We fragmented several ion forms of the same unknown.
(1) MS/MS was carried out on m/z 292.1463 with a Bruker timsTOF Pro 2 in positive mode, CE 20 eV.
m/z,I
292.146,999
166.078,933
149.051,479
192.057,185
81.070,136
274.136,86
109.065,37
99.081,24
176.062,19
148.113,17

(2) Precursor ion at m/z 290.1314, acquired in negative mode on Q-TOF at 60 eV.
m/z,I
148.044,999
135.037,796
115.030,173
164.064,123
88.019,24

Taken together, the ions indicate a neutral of 291.1390 from 292.1463 as [M+H]+; 291.1387 from 290.1314 as [M-H]-.
Question: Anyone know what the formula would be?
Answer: C15H18FN3O2
Question: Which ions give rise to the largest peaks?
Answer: from the [M-H]- precursor, 164.064 C8H7FN3-, 148.044 C8H5FN2-, 135.037 C7H4FN2-, 115.030 C7H3N2-
Question: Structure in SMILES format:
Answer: CC(O)(C(=O)NCc1nc2cc(F)ccc2[nH]1)C1CCC1
